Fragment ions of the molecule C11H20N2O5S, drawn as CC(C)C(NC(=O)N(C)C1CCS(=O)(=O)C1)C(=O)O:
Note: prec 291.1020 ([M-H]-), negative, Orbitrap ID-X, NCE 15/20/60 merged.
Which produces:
strong (>30%): 142.0507 [C6H8NO3-]
medium (5-30%): 41.9981 [CNO-] 63.9620 [O2S-] 116.0715 [C5H10NO2-] 173.0929 [C7H13N2O3-] 291.1018 [C11H19N2O5S-]
weak (<5%): 99.0450 [C5H7O2-]
